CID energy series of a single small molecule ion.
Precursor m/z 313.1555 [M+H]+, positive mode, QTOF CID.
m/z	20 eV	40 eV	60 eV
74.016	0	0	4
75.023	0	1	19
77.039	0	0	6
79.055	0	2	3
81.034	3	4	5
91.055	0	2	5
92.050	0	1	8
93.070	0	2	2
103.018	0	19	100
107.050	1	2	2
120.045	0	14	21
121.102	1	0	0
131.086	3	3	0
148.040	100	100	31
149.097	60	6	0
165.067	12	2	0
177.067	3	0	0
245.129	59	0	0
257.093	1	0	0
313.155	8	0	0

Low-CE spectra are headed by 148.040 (C8H6NO2+); high-CE spectra are headed by 103.018 (C7H3O+).
Question: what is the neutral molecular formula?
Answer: C18H20N2O3
Question: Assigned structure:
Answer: CC1CCN(C(=O)c2ccc(C(N)=O)cc2)C(c2ccco2)C1
